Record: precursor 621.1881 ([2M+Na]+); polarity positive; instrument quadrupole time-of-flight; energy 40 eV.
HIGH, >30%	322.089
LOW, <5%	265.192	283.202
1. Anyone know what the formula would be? C14H18FNO3S
